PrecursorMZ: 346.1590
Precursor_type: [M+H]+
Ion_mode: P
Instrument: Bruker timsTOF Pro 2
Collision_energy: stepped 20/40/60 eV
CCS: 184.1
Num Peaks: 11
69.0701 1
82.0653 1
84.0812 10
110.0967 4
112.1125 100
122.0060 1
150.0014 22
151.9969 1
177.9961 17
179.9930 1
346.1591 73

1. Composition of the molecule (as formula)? C18H23N3O2S
2. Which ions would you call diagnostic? 84.0812 = tetrahydropyridinium (piperidine type)
3. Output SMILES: CCN1CCC(N(C(=O)c2cnc(-c3ccco3)s2)C2CC2)CC1
